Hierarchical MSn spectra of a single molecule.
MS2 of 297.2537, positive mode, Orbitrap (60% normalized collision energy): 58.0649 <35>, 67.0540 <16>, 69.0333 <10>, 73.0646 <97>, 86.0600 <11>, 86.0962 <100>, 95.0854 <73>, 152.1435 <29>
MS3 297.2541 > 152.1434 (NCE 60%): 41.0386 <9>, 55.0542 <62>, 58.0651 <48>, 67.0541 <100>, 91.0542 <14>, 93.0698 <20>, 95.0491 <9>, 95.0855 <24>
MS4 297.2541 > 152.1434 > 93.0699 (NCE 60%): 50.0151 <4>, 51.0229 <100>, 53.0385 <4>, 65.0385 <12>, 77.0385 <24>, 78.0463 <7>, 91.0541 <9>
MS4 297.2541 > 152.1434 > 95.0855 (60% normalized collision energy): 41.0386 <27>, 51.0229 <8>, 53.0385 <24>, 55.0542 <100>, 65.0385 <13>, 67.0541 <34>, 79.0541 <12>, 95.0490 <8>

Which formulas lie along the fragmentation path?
C17H33N2O2+ -(C7H15NO2)-> C10H18N+ -(C3H9N)-> C7H9+
C17H33N2O2+ -(C7H15NO2)-> C10H18N+ -(C3H7N)-> C7H11+
1. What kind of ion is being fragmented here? [M+H]+
2. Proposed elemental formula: C17H32N2O2
3. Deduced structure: COC(C)(C)C(=O)NCC1(N2CCCCC2)CCCCC1
